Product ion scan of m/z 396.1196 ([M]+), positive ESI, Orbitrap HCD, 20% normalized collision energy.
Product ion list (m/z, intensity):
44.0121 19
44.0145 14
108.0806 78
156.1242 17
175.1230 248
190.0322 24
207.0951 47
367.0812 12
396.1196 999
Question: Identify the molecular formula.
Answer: C21H22N3OS2+
Question: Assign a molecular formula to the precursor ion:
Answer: C21H22N3OS2+
Question: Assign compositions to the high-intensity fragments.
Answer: 108.0806 C7H10N+
Question: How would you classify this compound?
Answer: Organoheterocyclic compounds > Benzothiazoles
Question: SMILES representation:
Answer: CCn1c(=Cc2cccc[n+]2CC)sc(=C2Sc3ccccc3N2C)c1=O
Question: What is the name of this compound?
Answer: 2-[[3-Ethyl-4-oxo-5-[3-methylbenzothiazole-2(3H)-ylidene]thiazolidine]-2-ylidenemethyl]-1-ethylpyridinium
